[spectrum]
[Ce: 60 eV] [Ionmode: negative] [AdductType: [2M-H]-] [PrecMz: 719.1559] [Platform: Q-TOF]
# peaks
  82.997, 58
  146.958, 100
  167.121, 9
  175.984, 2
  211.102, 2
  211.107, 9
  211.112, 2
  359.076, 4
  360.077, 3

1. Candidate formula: C14H20N2O5S2
2. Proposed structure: CN(CC(=O)NC1(C(=O)O)CCCCC1)S(=O)(=O)c1cccs1
3. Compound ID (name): 1-[2-(N-methylthiophene-2-sulfonamido)acetamido]cyclohexane-1-carboxylic acid
